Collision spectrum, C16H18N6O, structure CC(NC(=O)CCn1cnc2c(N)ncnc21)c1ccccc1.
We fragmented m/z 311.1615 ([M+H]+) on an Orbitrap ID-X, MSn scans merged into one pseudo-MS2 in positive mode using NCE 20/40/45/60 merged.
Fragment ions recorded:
strong (>30%): 72.044 105.070 136.062 311.162
medium (5-30%): 44.013 95.049
weak (<5%): 79.054 119.035
